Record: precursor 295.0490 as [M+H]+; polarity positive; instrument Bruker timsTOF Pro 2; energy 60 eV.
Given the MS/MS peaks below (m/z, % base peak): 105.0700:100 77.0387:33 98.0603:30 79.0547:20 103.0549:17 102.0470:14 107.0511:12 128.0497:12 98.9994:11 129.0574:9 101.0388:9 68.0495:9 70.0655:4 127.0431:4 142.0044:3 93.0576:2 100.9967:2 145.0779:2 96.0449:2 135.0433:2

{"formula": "C13H11ClN2O4", "smiles": "Cc1nc(C)c(C(=O)Nc2ccc(C(=O)O)c(Cl)c2)o1"}
